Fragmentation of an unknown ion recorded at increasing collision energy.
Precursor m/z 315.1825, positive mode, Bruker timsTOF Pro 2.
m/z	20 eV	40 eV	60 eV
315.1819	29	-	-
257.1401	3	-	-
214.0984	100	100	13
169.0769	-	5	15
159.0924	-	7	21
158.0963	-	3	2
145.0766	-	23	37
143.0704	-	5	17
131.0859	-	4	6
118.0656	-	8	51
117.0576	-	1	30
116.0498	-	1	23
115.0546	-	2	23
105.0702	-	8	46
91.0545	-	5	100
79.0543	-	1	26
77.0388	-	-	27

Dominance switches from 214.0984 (C12H12N3O+) to 91.0545 (C7H7+) across the collision energy range.
Adduct: [M+H]+
Fragments: 214.0984 C12H12N3O+, 169.0769 C11H9N2+, 105.0702 C8H9+, 91.0545 C7H7+, 77.0388 C6H5+
Formula: C17H22N4O2
Smiles: Cc1ccc(-n2nc(C)c(C(=O)N3CCOCC3C)n2)c(C)c1
